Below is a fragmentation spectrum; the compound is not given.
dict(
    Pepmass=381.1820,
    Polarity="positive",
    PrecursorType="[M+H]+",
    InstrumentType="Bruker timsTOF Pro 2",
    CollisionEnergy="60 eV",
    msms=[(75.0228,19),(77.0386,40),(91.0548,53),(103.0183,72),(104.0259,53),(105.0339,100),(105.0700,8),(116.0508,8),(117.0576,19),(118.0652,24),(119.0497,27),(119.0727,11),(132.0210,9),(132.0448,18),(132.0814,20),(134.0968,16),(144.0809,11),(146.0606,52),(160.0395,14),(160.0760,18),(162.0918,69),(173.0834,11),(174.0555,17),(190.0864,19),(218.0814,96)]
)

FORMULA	C22H24N2O4
SMILES	C1CC(Oc2ccccc2)CN1C(=O)c1ccc(C(=O)N2CCOCC2)cc1
NAME	4-{4-[(3R)-3-phenoxypyrrolidine-1-carbonyl]benzoyl}morpholine
